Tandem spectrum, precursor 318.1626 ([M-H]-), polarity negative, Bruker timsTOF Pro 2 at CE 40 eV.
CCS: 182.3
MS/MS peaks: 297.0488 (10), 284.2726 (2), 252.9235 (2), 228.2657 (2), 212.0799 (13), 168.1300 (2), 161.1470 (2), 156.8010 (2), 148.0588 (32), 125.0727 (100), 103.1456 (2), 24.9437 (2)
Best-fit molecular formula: C17H22FN3O2. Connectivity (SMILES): COC1CC(C(=O)NCCc2c[nH]c3cc(F)ccc23)N(C)C1.
